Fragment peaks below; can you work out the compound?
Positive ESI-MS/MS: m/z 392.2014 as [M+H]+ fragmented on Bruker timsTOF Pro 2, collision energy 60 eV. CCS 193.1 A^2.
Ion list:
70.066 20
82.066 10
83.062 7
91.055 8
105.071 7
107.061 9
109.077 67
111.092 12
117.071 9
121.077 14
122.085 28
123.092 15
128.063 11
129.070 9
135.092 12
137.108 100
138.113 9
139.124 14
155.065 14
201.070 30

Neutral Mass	391.1930
Precursor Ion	C20H30N3O3S+
Fragments	137.108 C8H13N2+; 123.092 C7H11N2+; 122.085 C7H10N2+; 109.077 C6H9N2+; 70.066 C4H8N+
Formula	C20H29N3O3S
Rdbe	8
Groups	alcohol, sulfonamide, benzene ring, piperidine, pyrazole
Smiles	CCc1nn(C)c(CC)c1S(=O)(=O)N1CCC(c2ccccc2)C(CO)C1
